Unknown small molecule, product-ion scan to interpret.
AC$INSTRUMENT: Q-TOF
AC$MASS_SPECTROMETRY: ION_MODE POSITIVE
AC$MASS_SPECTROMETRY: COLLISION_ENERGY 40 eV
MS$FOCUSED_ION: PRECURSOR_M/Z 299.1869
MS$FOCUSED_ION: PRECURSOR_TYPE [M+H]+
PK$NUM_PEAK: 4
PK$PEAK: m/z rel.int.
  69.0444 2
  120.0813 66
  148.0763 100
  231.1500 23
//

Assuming [M+H]+, what neutral mass results? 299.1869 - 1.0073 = 298.1796 Da.
Accurate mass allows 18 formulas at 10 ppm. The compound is C17H22N4O (+0.9 ppm, 9 rings plus double bonds).
Fragments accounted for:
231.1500 C14H19N2O+, loss of C3H4N2
148.0763 C9H10NO+, loss of C8H13N3
120.0813 C8H10N+, loss of C9H13N3O
Fragment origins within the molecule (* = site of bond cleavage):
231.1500 *C1CCCCN1Cc1ccc(C(=O)NC)cc1
148.0763 *Cc1ccc(C(=O)NC)cc1
The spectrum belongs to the C17H22N4O compound CNC(=O)c1ccc(CN2CCCCC2c2ncc[nH]2)cc1.
Caveat: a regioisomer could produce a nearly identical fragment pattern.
